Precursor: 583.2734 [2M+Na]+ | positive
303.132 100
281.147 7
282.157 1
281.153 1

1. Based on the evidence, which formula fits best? C14H20N2O4
2. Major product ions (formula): 303.132 C14H20N2NaO4+
3. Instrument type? Bruker timsTOF Pro 2
4. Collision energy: 20 eV
5. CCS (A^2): 242.7
